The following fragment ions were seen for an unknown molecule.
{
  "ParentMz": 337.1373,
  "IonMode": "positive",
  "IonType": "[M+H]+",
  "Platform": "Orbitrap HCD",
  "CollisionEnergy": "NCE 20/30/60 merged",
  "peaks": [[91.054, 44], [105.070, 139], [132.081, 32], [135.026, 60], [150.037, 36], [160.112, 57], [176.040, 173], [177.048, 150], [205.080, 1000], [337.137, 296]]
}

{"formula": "C20H20N2OS", "smiles": "CCN(C(=O)CCc1ccccc1)c1nc(-c2ccccc2)cs1"}
